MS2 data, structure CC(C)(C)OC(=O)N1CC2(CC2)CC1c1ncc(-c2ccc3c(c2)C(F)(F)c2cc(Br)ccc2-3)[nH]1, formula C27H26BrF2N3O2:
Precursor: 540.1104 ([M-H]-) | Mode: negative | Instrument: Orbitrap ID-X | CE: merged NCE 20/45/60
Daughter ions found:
**intense, 30-100%** 78.9181	440.0580 [C22H17BrF2N3-]	540.1107 [C27H25BrF2N3O2-]
**moderate, 5-30%** 326.0109	344.9834 [C16H8BrF2N2-]	369.9792 [C17H7BrF2N3-]	386.0103 [C18H11BrF2N3-]	438.0420 [C22H15BrF2N3-]
